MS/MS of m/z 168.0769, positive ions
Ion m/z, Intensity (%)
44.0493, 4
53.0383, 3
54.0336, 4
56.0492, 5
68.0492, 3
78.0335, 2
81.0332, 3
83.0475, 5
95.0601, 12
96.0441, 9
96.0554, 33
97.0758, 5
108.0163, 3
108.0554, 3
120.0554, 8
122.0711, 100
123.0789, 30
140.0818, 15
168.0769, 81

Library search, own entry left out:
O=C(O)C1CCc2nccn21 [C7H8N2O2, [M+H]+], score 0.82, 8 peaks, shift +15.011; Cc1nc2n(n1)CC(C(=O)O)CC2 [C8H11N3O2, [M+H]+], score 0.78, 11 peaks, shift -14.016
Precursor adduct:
[M+H]+
Top-ranked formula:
C7H9N3O2
Product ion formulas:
140.0818 C6H10N3O+, 123.0789 C6H9N3+, 122.0711 C6H8N3+, 120.0554 C6H6N3+, 96.0554 C4H6N3+, 95.0601 C5H7N2+, 83.0475 C3H5N3+, 53.0383 C4H5+
Losses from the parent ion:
CO (carbon monoxide) to 140.0818; CH2O2 (formic acid (or H2O + CO)) to 122.0711
Degrees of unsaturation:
5
SMILES:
O=C(O)C1CCCc2ncnn21
Instrument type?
Orbitrap ID-X
Which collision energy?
NCE 45
